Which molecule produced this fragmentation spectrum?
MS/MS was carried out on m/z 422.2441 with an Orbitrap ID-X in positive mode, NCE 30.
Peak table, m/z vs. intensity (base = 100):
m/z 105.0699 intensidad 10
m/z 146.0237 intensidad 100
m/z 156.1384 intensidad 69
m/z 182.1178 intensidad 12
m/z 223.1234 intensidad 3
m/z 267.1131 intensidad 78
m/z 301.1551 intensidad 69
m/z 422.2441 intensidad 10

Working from [M+H]+: M = 422.2441 - 1.0073 = 421.2368 Da.
Got 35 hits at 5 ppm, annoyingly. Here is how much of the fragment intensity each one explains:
C16H33FN7O3P +0.4 ppm, 71%
C25H31N3O3 +0.7 ppm, 100%
C22H32FN3O4 -2.0 ppm, 76%
Preferred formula C25H31N3O3 -- +0.7 ppm, RDBE 12, strongest fragment support.
How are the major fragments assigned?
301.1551 C17H21N2O3+, loss of C8H11N
267.1131 C16H15N2O2+, loss of C9H17NO
182.1178 C10H16NO2+, loss of C15H16N2O
156.1384 C9H18NO+, loss of C16H14N2O2
146.0237 C8H4NO2+, loss of C17H28N2O
Which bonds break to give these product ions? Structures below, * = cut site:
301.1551 *C(=O)c1ccc(NC(=O)N2CCC(C3CCOCC3)C2)cc1
267.1131 *C(=O)Nc1ccc(C(=O)NCCc2ccccc2)cc1
182.1178 *C(=O)N1CCC(C2CCOCC2)C1
156.1384 *N1CCC(C2CCOCC2)C1
Identified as O=C(NCCc1ccccc1)c1ccc(NC(=O)N2CCC(C3CCOCC3)C2)cc1 (molecular formula C25H31N3O3).
